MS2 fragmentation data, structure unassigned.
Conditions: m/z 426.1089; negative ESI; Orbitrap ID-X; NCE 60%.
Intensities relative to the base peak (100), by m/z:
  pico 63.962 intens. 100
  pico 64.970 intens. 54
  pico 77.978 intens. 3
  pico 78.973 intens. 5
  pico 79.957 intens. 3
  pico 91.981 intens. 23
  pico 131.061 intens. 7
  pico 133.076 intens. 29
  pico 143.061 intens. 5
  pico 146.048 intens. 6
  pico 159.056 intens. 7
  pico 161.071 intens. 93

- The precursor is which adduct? [M-H]-
- Identify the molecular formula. C19H20F3N3O3S
- Best-matching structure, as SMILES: c1ccc(-c2c(C)nn(CCNS(=O)(=O)Cc3ccc(C(F)(F)F)cc3)c2C)o1
